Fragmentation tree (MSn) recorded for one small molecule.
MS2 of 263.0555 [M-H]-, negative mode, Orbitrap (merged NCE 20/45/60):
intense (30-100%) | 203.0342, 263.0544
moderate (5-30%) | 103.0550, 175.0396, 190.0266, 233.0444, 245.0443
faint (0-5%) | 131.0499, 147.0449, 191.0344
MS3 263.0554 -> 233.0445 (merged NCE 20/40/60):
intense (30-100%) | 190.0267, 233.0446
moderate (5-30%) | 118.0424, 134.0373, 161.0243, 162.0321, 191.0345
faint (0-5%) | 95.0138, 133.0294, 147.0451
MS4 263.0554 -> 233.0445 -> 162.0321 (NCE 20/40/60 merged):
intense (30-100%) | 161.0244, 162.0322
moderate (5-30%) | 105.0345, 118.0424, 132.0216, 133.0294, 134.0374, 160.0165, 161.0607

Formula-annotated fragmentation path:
C13H11O6- -(CH2O)-> C12H9O5- -(C3H3O2)-> C9H6O3-
1. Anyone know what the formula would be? C13H12O6
2. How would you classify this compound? Organoheterocyclic compounds > Benzopyrans > 1-benzopyrans
3. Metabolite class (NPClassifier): Polyketides; Chromanes; Chromones
4. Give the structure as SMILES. CC1(O)Cc2oc3cc(O)c(O)cc3c(=O)c2CO1
5. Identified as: Penialidin F
6. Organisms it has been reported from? Penicillium simplicissimum, Penicillium janthinellum and 1 more
